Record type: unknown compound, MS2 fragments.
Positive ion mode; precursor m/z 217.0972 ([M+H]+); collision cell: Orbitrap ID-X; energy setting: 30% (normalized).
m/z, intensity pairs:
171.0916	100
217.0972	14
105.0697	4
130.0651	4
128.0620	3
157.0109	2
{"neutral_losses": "CH2O2 (formic acid (or H2O + CO)) to 171.0916", "formula": "C12H12N2O2", "smiles": "c1(-c2cn(CC(=O)O)nc2C)ccccc1"}
